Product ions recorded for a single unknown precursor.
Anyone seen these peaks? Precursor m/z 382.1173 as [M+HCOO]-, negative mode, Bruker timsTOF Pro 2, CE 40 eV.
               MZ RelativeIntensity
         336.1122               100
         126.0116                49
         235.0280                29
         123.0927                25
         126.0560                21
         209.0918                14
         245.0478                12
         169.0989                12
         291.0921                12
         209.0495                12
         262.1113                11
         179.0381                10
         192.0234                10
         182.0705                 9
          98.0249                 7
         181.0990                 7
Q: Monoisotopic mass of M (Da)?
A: 337.1193
Q: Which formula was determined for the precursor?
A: C17H21ClN3O5-
Q: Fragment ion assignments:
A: 336.1122 C16H19ClN3O3-, 235.0280 C11H8ClN2O2-, 126.0560 C6H8NO2-, 126.0116 C6H5ClN-, 123.0927 C7H11N2-
Q: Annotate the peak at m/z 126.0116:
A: C6H5ClN-
Q: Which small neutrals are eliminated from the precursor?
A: CH2O2 (formic acid from the adduct) to 336.1122
Q: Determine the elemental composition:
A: C16H20ClN3O3
Q: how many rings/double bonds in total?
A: 8
Q: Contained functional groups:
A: lactam; alcohol; urea; benzene ring; aryl chloride
Q: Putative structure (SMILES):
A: O=C(NC1CCN(c2cccc(Cl)c2)C1=O)NC1(CO)CCC1
